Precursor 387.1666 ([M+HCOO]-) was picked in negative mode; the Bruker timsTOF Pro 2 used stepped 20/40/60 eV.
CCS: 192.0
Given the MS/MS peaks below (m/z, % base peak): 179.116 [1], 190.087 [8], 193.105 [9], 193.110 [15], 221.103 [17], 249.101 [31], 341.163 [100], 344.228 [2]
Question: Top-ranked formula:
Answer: C18H22N4O3
Question: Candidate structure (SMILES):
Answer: Cn1cc(C2CN(C(=O)COCc3ccccc3)CC2C(N)=O)cn1
